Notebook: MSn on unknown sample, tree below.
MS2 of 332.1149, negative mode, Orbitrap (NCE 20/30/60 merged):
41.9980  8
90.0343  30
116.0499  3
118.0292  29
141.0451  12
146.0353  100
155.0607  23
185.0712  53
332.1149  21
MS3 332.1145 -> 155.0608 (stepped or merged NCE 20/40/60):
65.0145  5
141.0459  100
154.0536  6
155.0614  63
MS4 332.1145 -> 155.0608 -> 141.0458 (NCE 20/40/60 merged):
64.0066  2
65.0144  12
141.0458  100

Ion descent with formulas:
C18H14N5O2- -(C8H7N3O2)-> C10H7N2- -(CH2)-> C9H5N2-
Q: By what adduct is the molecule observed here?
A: [M-H]-
Q: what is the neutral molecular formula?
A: C18H15N5O2
Q: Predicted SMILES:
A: O=C(NCCn1nnc2ccccc2c1=O)c1c[nH]c2ccccc12
